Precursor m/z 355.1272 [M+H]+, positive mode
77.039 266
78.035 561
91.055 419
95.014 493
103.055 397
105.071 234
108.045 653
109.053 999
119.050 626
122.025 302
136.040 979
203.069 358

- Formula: C17H17F3N2O3
- Connectivity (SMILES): COc1ccc(C(=O)NCc2ccc(COCC(F)(F)F)cc2)cn1
- Instrument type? Bruker timsTOF Pro 2
- CE: 60 eV
- Collision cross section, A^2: 178.6
